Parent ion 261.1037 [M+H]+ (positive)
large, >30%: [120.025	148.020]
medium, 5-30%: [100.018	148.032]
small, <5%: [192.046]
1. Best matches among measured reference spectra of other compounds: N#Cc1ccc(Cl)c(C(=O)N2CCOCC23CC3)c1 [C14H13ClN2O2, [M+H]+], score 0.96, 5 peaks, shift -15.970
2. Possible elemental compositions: C14H13FN2O2 (+1.2 ppm), C9H16F4N2S (-2.3 ppm), C13H18ClFO2 (-5.8 ppm), C8H18ClFN2O4 (+9.7 ppm); 23 CHNOPSFCl formulas within 10 ppm
3. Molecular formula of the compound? C14H13FN2O2
4. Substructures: amide; nitrile; benzene ring; morpholine; aryl fluoride
5. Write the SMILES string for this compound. N#Cc1cc(C(=O)N2CCOCC23CC3)ccc1F
6. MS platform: Bruker timsTOF Pro 2
7. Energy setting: 40 eV
8. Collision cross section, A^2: 158.7
